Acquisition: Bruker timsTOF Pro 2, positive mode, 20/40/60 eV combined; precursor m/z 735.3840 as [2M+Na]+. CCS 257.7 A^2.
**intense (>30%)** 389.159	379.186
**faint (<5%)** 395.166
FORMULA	C18H24N6O2
PRECURSOR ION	C36H48N12NaO4+
